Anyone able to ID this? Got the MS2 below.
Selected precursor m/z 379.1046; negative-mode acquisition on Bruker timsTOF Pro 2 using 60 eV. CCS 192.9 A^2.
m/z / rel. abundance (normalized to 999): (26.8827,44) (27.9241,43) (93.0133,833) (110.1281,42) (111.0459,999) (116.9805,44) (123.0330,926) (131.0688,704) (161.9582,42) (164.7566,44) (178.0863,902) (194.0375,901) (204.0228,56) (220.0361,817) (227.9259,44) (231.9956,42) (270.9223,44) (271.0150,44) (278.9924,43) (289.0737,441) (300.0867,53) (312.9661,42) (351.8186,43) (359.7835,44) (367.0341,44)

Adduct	[M-H]-
Neutral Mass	380.1139
Precursor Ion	C18H20ClN2O5-
Fragments	300.0867 C16H14NO5-; 289.0737 C15H14ClN2O2-; 194.0375 C10H9ClNO-; 131.0688 C6H11O3-; 111.0459 C6H7O2-
Formula	C18H21ClN2O5
Rdbe	9
Groups	carboxylic acid, amide, lactam, benzene ring, aryl chloride
Smiles	O=C(O)CC1(NC(=O)c2ccc(Cl)c(N3CCCC3=O)c2)CCOCC1
